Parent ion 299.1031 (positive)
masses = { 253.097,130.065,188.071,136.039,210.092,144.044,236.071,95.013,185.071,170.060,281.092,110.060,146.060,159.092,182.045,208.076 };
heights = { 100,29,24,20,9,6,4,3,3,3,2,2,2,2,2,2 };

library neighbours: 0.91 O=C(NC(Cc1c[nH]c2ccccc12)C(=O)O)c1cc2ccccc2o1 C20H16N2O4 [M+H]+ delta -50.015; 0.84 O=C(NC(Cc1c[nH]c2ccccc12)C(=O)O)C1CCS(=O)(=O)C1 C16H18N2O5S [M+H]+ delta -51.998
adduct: [M+H]+
candidate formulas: C11H17F3N2O2S (-1.5 ppm), C16H14N2O4 (+1.6 ppm), C9H11F5N6 (-2.4 ppm), C12H18F3O3P (+4.2 ppm), C15H19ClO4 (-4.6 ppm); 21 CHNOPSFCl formulas within 5 ppm
formula: C16H14N2O4
precursor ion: C16H15N2O4+
neutral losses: CH2O2 (formic acid (or H2O + CO)) to 253.097
class: Carboxylic acids and derivatives / Amino acids, peptides, and analogues
groups: carboxylic acid, amide, benzene ring, indole, furan
smiles: O=C(NC(Cc1c[nH]c2ccccc12)C(=O)O)c1ccco1
instrument: Orbitrap ID-X
collision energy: NCE 20
